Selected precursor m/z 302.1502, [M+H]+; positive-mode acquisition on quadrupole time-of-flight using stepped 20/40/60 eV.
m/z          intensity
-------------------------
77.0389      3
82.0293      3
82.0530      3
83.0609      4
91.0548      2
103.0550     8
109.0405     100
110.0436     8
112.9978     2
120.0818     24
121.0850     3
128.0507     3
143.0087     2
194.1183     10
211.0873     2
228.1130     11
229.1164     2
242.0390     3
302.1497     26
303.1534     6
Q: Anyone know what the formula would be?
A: C16H19N3O3
Q: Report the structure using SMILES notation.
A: CCOC(=O)C(Cc1ccccc1)NC(=O)c1cn[nH]c1C
Q: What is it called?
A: ethyl 2-[(5-methyl-1H-pyrazol-4-yl)formamido]-3-phenylpropanoate
